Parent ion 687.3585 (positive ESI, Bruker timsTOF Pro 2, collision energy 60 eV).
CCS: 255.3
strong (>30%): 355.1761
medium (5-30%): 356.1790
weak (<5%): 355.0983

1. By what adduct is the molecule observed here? [2M+Na]+
2. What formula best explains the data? C17H24N4O3
3. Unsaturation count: 8
